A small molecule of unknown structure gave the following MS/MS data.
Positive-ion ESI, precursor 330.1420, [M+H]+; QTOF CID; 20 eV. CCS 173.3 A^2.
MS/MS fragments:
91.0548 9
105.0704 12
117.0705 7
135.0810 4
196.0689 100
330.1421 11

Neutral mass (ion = [M+H]+): 330.1420 - 1.0073 = 329.1347 Da.
Formula: C18H17F2N3O, +2.3 ppm, RDBE 11 (one of 45 candidates at 10 ppm).
MS2 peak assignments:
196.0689 C9H8F2N3+, loss of C9H10O
135.0810 C9H11O+, loss of C9H7F2N3
105.0704 C8H9+, loss of C10H9F2N3O
What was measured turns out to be c1(F)cc2c(N(C)C(CCO)c3ccccc3)ncnc2cc1F, i.e. C18H17F2N3O.
